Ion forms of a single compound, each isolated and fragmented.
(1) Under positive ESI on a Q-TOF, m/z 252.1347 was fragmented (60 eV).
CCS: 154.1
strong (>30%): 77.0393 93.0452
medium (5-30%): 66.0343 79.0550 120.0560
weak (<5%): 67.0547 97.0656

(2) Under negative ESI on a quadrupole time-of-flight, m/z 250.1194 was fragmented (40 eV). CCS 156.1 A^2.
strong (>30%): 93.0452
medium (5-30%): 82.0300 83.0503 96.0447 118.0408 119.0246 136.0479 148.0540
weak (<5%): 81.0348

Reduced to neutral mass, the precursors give 251.1274 from 252.1347 as [M+H]+, 251.1267 from 250.1194 as [M-H]-.
Formula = C12H17N3O3
Fragments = from the [M-H]- precursor, 118.0408 C6H4N3-, 96.0447 C5H6NO-, 93.0452 C5H5N2-, 83.0503 C5H7O-, 82.0300 C4H4NO-
Smiles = Cc1nccnc1C(=O)NC1(CCO)CCOC1
